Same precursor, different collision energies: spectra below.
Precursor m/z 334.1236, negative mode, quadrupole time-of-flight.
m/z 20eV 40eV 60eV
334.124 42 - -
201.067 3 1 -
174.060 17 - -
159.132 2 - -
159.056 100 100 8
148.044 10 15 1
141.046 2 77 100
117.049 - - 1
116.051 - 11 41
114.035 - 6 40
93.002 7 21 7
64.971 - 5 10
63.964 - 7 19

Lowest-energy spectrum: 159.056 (C9H7N2O-) on top. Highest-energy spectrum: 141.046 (C9H5N2-) on top.
1. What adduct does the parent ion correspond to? [M-H]-
2. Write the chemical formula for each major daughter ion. 174.060 C7H12NO2S-; 159.056 C9H7N2O-; 148.044 C5H10NO2S-; 141.046 C9H5N2-; 116.051 C8H6N-; 114.035 C8H4N-; 93.002 C2H5O2S-; 63.964 O2S-
3. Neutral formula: C16H21N3O3S
4. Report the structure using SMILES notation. O=C(NCCS(=O)(=O)NCC1CCC1)c1cccc2cc[nH]c12
